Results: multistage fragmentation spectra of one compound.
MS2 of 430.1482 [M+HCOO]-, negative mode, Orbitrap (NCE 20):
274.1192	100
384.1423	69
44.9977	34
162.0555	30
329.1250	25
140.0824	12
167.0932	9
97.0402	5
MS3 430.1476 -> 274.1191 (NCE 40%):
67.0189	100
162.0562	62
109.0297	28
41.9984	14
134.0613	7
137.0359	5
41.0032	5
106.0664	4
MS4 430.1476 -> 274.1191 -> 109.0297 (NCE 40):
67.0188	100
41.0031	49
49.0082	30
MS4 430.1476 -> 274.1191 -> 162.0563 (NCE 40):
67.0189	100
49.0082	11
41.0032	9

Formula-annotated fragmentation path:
C18H20N7O6- -(C4H4N4O3)-> C14H16N3O3- -(C8H11N3O)-> C6H5O2-
C18H20N7O6- -(C4H4N4O3)-> C14H16N3O3- -(C5H8N2O)-> C9H8NO2-
{"formula": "C17H19N7O4", "smiles": "Cc1oc(-c2ccco2)nc1CC(=O)N1CCN(C(=O)Cn2cnnn2)CC1"}
